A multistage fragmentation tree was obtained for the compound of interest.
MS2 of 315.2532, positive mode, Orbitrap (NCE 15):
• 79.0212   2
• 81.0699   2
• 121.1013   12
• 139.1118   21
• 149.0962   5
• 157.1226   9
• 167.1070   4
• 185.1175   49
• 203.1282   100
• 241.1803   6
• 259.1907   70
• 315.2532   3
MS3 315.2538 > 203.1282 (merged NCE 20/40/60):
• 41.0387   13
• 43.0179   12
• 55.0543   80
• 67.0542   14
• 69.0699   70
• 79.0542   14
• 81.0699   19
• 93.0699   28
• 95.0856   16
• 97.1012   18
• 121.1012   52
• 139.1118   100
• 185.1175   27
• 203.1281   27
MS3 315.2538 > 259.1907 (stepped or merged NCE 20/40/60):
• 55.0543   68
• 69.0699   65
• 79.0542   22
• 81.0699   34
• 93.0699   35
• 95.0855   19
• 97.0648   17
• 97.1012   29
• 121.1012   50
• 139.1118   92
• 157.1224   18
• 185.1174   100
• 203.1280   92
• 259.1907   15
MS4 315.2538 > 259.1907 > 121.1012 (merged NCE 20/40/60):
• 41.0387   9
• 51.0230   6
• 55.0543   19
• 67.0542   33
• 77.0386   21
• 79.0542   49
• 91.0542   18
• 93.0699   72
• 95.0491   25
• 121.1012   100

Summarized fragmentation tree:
C18H35O4+ -(C8H16)-> C10H19O4+
C18H35O4+ -(C4H8)-> C14H27O4+ -(C5H14O4)-> C9H13+
{"adduct": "[M+H]+", "formula": "C18H34O4", "smiles": "CCCCOC(=O)CCCCCCCCC(=O)OCCCC", "name": "Dibutyl sebacate"}
